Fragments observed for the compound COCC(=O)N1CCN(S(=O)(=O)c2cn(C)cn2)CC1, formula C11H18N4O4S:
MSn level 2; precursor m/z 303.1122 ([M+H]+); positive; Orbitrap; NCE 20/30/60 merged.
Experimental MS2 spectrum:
**large, above 30% of base peak** 45.033; 95.060; 243.091; 303.113
**medium, 5-30%** 42.034; 56.049; 68.049; 82.052; 83.060; 84.068; 97.076; 127.087; 193.064
**small, below 5%** 81.044; 145.007; 275.118
